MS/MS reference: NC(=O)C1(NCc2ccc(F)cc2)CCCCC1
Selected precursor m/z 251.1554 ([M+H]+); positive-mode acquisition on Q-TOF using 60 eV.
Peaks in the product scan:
30-100%:
83.029 / 109.045
0-5%:
89.039
CCS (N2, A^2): 157.7
